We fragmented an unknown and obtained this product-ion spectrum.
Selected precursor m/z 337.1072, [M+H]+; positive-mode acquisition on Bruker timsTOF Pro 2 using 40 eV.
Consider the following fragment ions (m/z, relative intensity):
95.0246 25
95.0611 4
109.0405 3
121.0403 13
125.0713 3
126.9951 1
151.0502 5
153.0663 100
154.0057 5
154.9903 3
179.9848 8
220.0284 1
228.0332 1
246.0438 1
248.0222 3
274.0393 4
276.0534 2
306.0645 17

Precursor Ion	C15H18ClN4O3+
Fragments	306.0645 C14H13ClN3O3+; 179.9848 C8H3ClNO2+; 153.0663 C7H9N2O2+; 121.0403 C6H5N2O+; 95.0246 C4H3N2O+
Formula	C15H17ClN4O3
Rdbe	9
Smiles	CNC(=O)c1cc(NC(=O)c2cnn(CCOC)c2)ccc1Cl
